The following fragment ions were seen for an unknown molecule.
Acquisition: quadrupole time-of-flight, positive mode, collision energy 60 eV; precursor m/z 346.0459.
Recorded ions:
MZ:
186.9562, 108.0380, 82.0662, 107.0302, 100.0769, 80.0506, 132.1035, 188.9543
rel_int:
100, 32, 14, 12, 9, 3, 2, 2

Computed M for [M+H]+: 346.0459 - 1.0073 = 345.0386
Allowing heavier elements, C14H17BrFNO3 fits at +3.0 ppm (RDBE 6).
Explained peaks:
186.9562 C7H5BrF+, loss of C7H13NO3
108.0380 C7H5F+, loss of C7H13BrNO3
107.0302 C7H4F+, loss of C7H14BrNO3
100.0769 C5H10NO+, loss of C9H8BrFO2
82.0662 C5H8N+, loss of C9H10BrFO3
Cleaved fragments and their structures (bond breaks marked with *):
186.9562 *Cc1ccc(Br)c(F)c1
108.0380 *Cc1ccc(*)c(F)c1
107.0302 *Cc1ccc(*)c(F)c1
The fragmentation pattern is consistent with COC1CC(CO)N(C(=O)Cc2ccc(Br)c(F)c2)C1, formula C14H17BrFNO3.
